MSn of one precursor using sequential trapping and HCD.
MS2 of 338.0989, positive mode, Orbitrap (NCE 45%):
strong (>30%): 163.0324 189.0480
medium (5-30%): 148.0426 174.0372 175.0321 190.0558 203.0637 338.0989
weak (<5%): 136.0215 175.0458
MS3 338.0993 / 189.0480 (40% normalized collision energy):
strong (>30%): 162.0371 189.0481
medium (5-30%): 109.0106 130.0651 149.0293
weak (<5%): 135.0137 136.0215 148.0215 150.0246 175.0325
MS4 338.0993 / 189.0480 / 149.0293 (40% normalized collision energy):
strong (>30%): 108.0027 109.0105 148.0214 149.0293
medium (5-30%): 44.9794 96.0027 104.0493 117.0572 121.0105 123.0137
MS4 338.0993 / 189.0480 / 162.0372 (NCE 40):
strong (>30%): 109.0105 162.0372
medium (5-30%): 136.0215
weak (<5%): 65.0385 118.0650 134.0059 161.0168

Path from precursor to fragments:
C15H20N3O2S2+, minus C5H11NO2S gives C10H9N2S+, minus C2H2N gives C8H7NS+
C15H20N3O2S2+, minus C5H11NO2S gives C10H9N2S+, minus CHN gives C9H8NS+
Adduct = [M+H]+
Formula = C15H19N3O2S2
Smiles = CN(CC1CN(c2nc3ccccc3s2)C1)S(=O)(=O)C1CC1
